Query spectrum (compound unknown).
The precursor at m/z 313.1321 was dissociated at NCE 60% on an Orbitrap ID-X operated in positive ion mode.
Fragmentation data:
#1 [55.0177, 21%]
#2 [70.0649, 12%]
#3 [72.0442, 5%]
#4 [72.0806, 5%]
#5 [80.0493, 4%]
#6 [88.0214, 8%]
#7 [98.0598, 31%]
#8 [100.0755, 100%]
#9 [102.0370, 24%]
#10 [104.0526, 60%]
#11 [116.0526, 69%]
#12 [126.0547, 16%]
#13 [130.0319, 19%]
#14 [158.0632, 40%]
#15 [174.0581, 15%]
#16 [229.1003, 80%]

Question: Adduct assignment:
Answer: [M+H]+
Question: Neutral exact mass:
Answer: 312.1256
Question: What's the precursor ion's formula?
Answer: C13H21N4O3S+
Question: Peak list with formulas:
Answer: 229.1003 C10H17N2O2S+, 116.0526 C5H10NS+, 100.0755 C5H10NO+
Question: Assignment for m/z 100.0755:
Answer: C5H10NO+
Question: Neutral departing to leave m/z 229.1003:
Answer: C3H4N2O
Question: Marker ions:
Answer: 100.0755 = methylene-morpholinium
Question: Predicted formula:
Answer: C13H20N4O3S
Question: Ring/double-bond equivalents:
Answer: 6
Question: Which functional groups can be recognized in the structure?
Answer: amide; tertiary amine; thioether; morpholine
Question: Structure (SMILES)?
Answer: n1nc(C)oc1CN1CCOC(C(=O)N2CCSCC2)C1
